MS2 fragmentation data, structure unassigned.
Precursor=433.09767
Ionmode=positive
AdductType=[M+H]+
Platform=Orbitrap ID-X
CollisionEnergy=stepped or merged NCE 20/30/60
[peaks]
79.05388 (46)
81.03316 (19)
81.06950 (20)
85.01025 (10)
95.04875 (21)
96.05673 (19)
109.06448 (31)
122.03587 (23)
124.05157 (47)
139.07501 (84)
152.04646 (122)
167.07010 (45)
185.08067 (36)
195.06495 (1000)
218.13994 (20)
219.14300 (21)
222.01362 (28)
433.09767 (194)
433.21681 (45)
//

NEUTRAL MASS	432.0911
PRECURSOR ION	C21H22ClN2O4S+
FRAGMENTS	195.06495 C10H11O4+; 167.07010 C9H11O3+; 139.07501 C8H11O2+; 109.06448 C7H9O+; 79.05388 C6H7+
FORMULA	C21H21ClN2O4S
RDBE	12
GROUPS	amide; methoxy; benzene ring; thiazole; aryl chloride
SMILES	COc1cc(C(=O)NCCc2csc(-c3ccc(Cl)cc3)n2)cc(OC)c1OC
